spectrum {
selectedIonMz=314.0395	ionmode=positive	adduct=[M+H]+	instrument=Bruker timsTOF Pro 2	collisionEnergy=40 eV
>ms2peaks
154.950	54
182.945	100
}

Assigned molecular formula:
C13H16BrNO3
Contained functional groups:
carboxylic acid; amide; benzene ring; aryl bromide
Deduced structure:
CC(C)CC(NC(=O)c1cccc(Br)c1)C(=O)O
